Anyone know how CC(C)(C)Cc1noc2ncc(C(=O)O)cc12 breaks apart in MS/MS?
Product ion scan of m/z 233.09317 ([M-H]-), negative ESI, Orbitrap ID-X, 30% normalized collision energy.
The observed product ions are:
# DOMINANT (>30%)
41.99821; 118.01706 [C6H2N2O-]; 189.10304 [C11H13N2O-]
# INTERMEDIATE (5-30%)
65.00295; 65.99823; 92.01393; 132.03268 [C7H4N2O-]; 134.01194 [C6H2N2O2-]; 233.09297 [C12H13N2O3-]
# MINOR (<5%)
95.00101; 121.00423
